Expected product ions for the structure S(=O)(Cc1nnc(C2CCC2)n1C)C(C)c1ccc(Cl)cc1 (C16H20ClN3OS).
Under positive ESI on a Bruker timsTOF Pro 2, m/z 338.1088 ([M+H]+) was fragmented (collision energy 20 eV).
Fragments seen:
139.031 = 3 [C8H8Cl+] / 151.111 = 36 / 199.078 = 8 [C8H13N3OS+] / 200.086 = 100 [C8H14N3OS+]
338.109 = 2 [C16H21ClN3OS+]
